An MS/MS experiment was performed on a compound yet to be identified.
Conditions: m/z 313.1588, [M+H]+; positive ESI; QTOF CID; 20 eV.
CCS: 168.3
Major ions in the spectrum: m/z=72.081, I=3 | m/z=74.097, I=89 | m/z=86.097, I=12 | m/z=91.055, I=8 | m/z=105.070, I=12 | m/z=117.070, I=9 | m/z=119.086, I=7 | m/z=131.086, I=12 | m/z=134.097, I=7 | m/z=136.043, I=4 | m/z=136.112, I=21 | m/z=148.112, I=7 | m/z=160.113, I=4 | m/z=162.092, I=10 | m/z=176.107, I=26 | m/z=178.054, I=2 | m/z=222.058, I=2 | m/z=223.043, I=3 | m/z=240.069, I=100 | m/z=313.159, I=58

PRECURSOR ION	C15H25N2O3S+
FRAGMENTS	240.069 C11H14NO3S+, 176.107 C11H14NO+, 162.092 C10H12NO+, 136.112 C9H14N+, 117.070 C9H9+, 105.070 C8H9+, 91.055 C7H7+, 74.097 C4H12N+
FORMULA	C15H24N2O3S
RDBE	5
SMILES	CCN(CC)S(=O)(=O)CC(=O)NCCCc1ccccc1
